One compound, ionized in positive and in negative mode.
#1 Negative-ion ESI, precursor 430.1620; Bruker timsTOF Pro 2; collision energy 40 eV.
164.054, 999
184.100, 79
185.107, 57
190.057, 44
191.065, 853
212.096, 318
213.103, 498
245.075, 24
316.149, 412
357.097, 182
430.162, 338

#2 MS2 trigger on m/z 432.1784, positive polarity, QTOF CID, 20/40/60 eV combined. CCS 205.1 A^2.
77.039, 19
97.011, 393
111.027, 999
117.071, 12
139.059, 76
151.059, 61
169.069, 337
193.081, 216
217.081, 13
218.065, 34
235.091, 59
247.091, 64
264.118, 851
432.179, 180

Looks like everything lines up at 431.1693 from 430.1620 as [M-H]-, 431.1711 from 432.1784 as [M+H]+ neutral.
Q: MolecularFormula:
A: C22H29N3O2S2
Q: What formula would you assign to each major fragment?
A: from the [M+H]+ precursor, 264.118 C13H18N3OS+; 193.081 C10H13N2S+; 169.069 C9H13OS+; 111.027 C6H7S+; 97.011 C5H5S+
Q: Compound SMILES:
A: CC(C)(CO)C(NCCC(=O)Nc1sc2c(c1C#N)CCCCC2)c1cccs1
